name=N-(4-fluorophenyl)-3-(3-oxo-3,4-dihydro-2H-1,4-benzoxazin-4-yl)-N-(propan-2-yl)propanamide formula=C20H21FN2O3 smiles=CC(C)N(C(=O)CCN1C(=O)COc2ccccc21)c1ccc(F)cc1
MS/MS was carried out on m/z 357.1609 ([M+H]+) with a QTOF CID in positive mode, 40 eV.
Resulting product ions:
mass/charge:
134.0610,162.0562,204.0667,166.0672,150.0562,107.0501,112.0566
RelativeIntensity:
100,85,9,7,6,4,3
Ion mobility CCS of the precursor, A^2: 183.9
